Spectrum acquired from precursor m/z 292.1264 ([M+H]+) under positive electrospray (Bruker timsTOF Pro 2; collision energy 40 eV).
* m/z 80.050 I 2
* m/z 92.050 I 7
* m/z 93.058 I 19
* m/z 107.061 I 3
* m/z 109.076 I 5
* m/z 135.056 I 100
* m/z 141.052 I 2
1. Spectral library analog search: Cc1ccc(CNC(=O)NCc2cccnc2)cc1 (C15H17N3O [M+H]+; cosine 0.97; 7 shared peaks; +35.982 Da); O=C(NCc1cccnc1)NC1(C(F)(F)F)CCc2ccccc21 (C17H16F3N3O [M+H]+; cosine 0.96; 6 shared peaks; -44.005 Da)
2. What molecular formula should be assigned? C15H15F2N3O
3. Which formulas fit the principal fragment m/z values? 135.056 C7H7N2O+, 109.076 C6H9N2+, 93.058 C6H7N+, 92.050 C6H6N+
4. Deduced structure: O=C(NCCc1cccc(F)c1F)NCc1cccnc1
